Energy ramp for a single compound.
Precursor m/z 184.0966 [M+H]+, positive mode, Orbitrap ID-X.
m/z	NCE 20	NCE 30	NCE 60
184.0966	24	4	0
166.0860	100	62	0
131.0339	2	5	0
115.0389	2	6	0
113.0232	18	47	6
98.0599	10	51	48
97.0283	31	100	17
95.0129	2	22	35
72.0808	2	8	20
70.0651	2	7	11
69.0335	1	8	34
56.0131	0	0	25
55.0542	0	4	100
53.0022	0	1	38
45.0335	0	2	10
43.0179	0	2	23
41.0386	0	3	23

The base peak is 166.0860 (C9H12NO2+) when the collision energy is low and 55.0542 (C4H7+) when it is high.
fragments: 166.0860 C9H12NO2+, 113.0232 C5H5O3+, 98.0599 C5H8NO+, 97.0283 C5H5O2+, 95.0129 C5H3O2+, 72.0808 C4H10N+, 70.0651 C4H8N+, 69.0335 C4H5O+
formula: C9H13NO3
smiles: O=C(O)C1(C(=O)N2CCCC2)CC1
